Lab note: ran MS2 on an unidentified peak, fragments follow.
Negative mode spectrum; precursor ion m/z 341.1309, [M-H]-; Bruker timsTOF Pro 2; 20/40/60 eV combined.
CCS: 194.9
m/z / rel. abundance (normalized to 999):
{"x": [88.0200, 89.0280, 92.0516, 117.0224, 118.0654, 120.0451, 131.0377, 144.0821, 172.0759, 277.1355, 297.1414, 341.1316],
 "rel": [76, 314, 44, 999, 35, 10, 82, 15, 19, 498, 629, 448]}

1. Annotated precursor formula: C19H18FN2O3-
2. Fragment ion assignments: 297.1414 C18H18FN2O-, 131.0377 C8H5NO-, 118.0654 C8H8N-, 117.0224 C7H3NO-
3. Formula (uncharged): C19H19FN2O3
4. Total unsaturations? 11
5. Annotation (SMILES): OC(=O)c1ccc(C(=O)NCC2CCCN2c2ccccc2)c(F)c1
